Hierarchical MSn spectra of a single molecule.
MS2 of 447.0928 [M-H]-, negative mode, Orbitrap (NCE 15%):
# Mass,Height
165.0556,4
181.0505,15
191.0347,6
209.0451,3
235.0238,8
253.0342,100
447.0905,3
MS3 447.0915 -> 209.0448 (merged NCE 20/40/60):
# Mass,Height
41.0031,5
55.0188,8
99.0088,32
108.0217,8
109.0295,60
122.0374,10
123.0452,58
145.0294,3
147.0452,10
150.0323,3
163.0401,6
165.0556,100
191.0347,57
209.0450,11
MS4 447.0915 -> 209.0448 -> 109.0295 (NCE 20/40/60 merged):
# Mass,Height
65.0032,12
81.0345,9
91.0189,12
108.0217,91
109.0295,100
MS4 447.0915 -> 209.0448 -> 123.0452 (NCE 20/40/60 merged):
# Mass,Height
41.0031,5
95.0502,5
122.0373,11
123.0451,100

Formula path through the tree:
C21H19O11- -(C11H10O6)-> C10H9O5- -(C4H4O3)-> C6H5O2-
C21H19O11- -(C11H10O6)-> C10H9O5- -(C3H2O3)-> C7H7O2-
Formula	C21H20O11
Class	Hydroxycinnamic acids and derivatives
Np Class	Shikimates and Phenylpropanoids / Phenylpropanoids (C6-C3)
Smiles	COc1ccc(C=CC(=O)OC(C(=O)O)C(O)(Cc2ccc(O)c(O)c2)C(=O)O)cc1O
Name	Cimicifugic acid B
